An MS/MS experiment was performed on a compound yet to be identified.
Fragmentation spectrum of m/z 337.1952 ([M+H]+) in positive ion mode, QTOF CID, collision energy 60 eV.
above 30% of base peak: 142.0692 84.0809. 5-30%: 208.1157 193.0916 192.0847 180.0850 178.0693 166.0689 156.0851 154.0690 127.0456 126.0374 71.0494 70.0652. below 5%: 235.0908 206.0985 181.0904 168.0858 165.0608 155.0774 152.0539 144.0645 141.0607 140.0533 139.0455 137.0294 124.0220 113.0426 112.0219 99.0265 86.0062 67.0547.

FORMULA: C18H28N2O2S
SMILES: c1(C2CCCCN2C(=O)CC2CCCO2)nc(C(C)(C)C)cs1
